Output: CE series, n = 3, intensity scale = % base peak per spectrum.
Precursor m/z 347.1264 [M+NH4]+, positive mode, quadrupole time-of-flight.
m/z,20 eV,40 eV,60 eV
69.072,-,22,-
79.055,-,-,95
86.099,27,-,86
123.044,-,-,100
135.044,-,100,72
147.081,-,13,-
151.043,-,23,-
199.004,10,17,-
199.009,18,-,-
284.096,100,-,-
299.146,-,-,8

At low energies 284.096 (C13H18NO4S+) dominates the spectrum; 123.044 (C7H7O2+) does so at high energies.
MolecularFormula: C14H19NO6S. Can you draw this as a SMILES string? CCC(C)C(NS(=O)(=O)c1cc2c(cc1C)OCO2)C(=O)O.
